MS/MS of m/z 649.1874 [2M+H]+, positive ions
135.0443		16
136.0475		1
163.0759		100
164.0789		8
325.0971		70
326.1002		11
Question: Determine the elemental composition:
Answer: C13H16N4O4S
Question: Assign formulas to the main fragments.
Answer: 135.0443 C8H7O2+
Question: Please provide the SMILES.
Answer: CCOc1ccc(C(=O)Nc2nnc(S(C)(=O)=O)[nH]2)cc1C
Question: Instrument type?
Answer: Bruker timsTOF Pro 2
Question: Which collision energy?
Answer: stepped 20/40/60 eV
Question: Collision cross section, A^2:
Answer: 262.5
